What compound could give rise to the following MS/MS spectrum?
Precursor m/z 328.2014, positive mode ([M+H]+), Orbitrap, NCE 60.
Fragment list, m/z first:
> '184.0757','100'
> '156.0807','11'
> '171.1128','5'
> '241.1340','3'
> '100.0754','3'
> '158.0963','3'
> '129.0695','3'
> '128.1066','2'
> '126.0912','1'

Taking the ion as [M+H]+, the neutral mass is 328.2014 - 1.0073 = 327.1941 Da.
Exam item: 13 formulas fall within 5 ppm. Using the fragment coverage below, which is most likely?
C9H23F2N9O2 -0.5 ppm, 100%
C19H25N3O2 -1.7 ppm, 100%
C10H27FN7O2P -2.0 ppm, 98%
C11H27ClFN7O -2.6 ppm, 83%
Rather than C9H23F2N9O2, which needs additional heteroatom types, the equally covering C19H25N3O2 is selected (-1.7 ppm, RDBE 9).
Product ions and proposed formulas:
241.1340 C15H17N2O+, loss of morpholine (C4H9NO)
184.0757 C12H10NO+, loss of C7H16N2O
171.1128 C8H15N2O2+, loss of C11H11N
156.0807 C11H10N+, loss of C8H16N2O2
100.0754 C5H10NO+, loss of C14H16N2O; methylene-morpholinium
Structural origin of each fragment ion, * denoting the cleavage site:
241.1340 *CCCNC(=O)c1cc(-c2ccccc2)cn1C
184.0757 *C(=O)c1cc(-c2ccccc2)cn1C
171.1128 *C(=O)NCCCN1CCOCC1
156.0807 *c1cc(-c2ccccc2)cn1C
This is 1-METHYL-N-[3-(MORPHOLIN-4-YL)PROPYL]-4-PHENYL-1H-PYRROLE-2-CARBOXAMIDE (C19H25N3O2): Cn1cc(-c2ccccc2)cc1C(=O)NCCCN1CCOCC1
